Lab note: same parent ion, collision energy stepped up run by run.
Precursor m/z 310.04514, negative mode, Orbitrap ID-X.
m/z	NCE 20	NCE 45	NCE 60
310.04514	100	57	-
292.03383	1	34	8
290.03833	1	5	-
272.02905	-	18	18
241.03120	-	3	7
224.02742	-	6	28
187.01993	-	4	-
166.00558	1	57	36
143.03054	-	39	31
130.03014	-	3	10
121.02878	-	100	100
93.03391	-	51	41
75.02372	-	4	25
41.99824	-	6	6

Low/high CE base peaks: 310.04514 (C15H11ClF2NO2-) / 121.02878 (C7H5O2-).
ADDUCT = [M-H]-
FRAGMENTS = 292.03383 C15H9ClF2NO-, 224.02742 C14H7ClN-, 166.00558 C8H5ClNO-, 121.02878 C7H5O2-, 93.03391 C6H5O-, 75.02372 C6H3-
FORMULA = C15H12ClF2NO2
SMILES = Cc1ccc(Cl)cc1NC(=O)c1ccc(OC(F)F)cc1
